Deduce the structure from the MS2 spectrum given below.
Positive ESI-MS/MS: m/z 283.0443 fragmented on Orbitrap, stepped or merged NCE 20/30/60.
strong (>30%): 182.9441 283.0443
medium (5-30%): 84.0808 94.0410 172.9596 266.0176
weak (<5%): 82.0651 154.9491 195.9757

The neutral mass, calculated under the [M+H]+ assumption, is 283.0443 - 1.0073 = 282.0370 Da.
Elemental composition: C12H15BrN2O, +0.9 ppm, RDBE 6.
Main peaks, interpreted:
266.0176 C12H13BrNO+, loss of ammonia (H3N)
195.9757 C8H7BrN+, loss of C4H9NO
182.9441 C7H4BrO+, loss of C5H12N2
154.9491 C6H4Br+, loss of C6H12N2O
94.0410 C6H6O+, loss of C6H10BrN2
84.0808 C5H10N+, loss of C7H6BrNO
Which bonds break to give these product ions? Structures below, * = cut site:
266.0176 *CC1CCN(C(=O)c2ccc(Br)cc2)C1
182.9441 *C(=O)c1ccc(Br)cc1
154.9491 *c1ccc(Br)cc1
Note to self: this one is C1CC(CN)CN1C(=O)c1ccc(Br)cc1, C12H15BrN2O.
